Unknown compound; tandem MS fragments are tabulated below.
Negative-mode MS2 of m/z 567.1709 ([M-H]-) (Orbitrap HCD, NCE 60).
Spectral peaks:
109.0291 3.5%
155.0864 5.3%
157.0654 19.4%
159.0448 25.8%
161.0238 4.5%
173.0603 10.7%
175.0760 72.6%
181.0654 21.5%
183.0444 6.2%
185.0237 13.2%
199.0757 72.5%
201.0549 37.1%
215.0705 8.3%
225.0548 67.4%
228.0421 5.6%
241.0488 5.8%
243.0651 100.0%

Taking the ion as [M-H]-, the neutral mass is 567.1709 + 1.0073 = 568.1782 Da.
Q: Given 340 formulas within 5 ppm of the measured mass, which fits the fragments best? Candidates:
C30H36Cl2F2O2S +0.1 ppm, 100%
C25H27F3N4O8 +0.1 ppm, 100%
C31H28N4O5S +0.2 ppm, 100%
C26H32O14 -1.8 ppm, 99%
Coverage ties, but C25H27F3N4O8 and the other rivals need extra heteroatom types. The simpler C26H32O14 is right (-1.8 ppm; RDBE 11).
Major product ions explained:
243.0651 C14H11O4-, loss of C12H20O10
225.0548 C14H9O3-, loss of C12H22O11
201.0549 C12H9O3-, loss of C14H22O11
199.0757 C13H11O2-, loss of C13H20O12
159.0448 C10H7O2-, loss of C16H24O12
Proposed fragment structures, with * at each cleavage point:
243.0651 *Oc1cc(O)cc(C=Cc2ccc(O*)cc2O)c1
What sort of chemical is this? Stilbenes / Stilbene glycosides
Anyone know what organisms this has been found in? Morus alba, Morus nigra, Morus lhou
Which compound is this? Mulberroside A, C26H32O14, SMILES OCC1OC(Oc2cc(O)cc(C=Cc3ccc(OC4OC(CO)C(O)C(O)C4O)cc3O)c2)C(O)C(O)C1O.
